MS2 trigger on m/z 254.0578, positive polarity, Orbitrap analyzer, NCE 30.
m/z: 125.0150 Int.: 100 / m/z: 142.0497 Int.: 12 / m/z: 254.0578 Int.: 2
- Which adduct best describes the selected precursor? [M+H]+
- So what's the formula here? C12H12ClNO3
- Any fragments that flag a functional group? 125.0150 = chlorobenzyl
- What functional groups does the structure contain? carboxylic acid, lactam, benzene ring, aryl chloride
- Molecular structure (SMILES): O=C(O)C1CC(=O)N(Cc2ccccc2Cl)C1
